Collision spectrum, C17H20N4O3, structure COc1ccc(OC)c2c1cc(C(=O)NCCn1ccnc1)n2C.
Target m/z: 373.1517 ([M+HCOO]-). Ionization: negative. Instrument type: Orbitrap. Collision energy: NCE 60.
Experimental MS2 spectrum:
# ProductMz,Abundance %,ion
41.9980,2,CNO-
44.9976,44,
67.0295,100,C3H3N2-
159.0316,2,
160.0395,37,
162.0186,6,
162.0551,3,
175.0626,2,
190.0863,8,
